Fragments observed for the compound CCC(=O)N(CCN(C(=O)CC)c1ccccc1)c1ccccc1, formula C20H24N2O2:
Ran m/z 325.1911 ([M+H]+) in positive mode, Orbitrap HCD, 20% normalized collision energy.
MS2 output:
m/e	INTENSITY
176.107	100
251.154	21
269.165	11
